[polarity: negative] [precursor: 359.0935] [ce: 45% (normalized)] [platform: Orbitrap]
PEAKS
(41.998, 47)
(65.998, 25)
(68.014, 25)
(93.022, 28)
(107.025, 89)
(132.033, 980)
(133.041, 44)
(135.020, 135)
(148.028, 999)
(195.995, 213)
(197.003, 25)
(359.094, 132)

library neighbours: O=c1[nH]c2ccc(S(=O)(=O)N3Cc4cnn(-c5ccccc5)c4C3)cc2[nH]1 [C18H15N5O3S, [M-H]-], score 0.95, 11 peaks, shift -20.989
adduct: [M-H]-
formula: C15H16N6O3S
precursor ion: C15H15N6O3S-
smiles: O=c1[nH]c2ccc(S(=O)(=O)N3CCN(c4cccnn4)CC3)cc2[nH]1
